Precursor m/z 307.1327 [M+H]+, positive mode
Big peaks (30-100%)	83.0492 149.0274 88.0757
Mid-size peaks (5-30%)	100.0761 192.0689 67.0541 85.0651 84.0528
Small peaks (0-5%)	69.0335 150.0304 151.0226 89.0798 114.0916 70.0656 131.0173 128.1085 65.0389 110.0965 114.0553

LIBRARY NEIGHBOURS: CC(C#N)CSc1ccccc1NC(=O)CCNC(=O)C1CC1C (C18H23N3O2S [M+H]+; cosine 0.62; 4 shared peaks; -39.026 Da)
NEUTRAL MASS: 306.1249
CANDIDATE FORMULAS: C12H22N2O5S (+1.6 ppm), C8H21F2N4O4P (-4.7 ppm), C11H23N4O2PS (-8.2 ppm), C16H22N2S2 (+9.7 ppm); 42 CHNOPSFCl formulas within 10 ppm
FORMULA: C12H22N2O5S
PRECURSOR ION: C12H23N2O5S+
GROUPS: amide, sulfonamide, morpholine
SMILES: CC(NS(=O)(=O)CC1CCOC1)C(=O)N1CCOCC1
INSTRUMENT: Bruker timsTOF Pro 2
COLLISION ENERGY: 40 eV
CCS: 162.9
